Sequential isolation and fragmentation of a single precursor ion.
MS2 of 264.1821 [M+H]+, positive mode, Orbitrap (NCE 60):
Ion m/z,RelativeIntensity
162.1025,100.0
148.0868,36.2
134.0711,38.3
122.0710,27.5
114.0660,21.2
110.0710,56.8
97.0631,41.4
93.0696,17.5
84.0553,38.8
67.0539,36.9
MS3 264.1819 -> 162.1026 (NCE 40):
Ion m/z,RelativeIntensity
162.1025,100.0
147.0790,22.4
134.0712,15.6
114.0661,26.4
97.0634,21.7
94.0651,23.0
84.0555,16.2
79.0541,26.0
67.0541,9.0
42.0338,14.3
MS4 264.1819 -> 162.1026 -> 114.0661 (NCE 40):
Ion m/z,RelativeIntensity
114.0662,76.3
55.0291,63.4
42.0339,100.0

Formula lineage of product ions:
C13H22N5O+ -(C4H10N2O)-> C9H12N3+
- Formula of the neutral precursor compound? C13H21N5O
- Proposed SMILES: CCNC(=O)N1CC(c2n[nH]c(C)n2)C(C2CC2)C1
